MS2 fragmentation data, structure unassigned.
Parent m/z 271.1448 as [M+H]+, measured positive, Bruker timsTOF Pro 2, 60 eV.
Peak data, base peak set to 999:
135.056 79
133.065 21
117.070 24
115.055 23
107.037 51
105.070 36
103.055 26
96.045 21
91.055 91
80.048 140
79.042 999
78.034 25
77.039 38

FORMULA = C16H18N2O2
SMILES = COc1ccc(C)cc1CCNC(=O)c1ccncc1
